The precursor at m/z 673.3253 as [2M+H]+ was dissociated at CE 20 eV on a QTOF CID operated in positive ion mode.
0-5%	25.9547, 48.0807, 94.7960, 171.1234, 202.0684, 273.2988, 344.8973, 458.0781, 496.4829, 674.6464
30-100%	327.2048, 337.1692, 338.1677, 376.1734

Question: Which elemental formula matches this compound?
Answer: C19H20N4O2
Question: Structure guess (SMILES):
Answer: COC1CC(c2nncn2C)N(C(=O)c2cccc3ccccc23)C1
